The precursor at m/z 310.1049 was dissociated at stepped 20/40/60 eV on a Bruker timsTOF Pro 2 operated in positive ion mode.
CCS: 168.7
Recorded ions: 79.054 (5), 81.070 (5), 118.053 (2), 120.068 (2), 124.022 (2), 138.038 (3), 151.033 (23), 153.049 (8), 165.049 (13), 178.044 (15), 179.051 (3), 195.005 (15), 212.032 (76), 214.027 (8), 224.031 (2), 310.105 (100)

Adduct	[M+H]+
Neutral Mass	309.0970
Fragments	212.032 C8H10N3S2+; 195.005 C8H7N2S2+; 178.044 C8H8N3S+; 165.049 C8H9N2S+; 81.070 C6H9+
Formula	C14H19N3OS2
Smiles	Cc1sc2nc(SCC3CCCCO3)nc(N)c2c1C
